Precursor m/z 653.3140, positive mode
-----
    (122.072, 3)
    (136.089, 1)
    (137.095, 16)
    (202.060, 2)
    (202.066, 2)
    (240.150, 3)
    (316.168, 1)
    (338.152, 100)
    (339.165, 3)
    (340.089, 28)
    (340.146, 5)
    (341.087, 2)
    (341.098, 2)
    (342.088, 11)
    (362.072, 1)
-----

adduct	[2M+Na]+
neutral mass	315.1617
formula	C14H25N3O3S
smiles	CCOCC1CCCN(S(=O)(=O)c2c[nH]c(C(C)C)n2)C1
instrument	Bruker timsTOF Pro 2
collision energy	stepped 20/40/60 eV
ccs	243.5
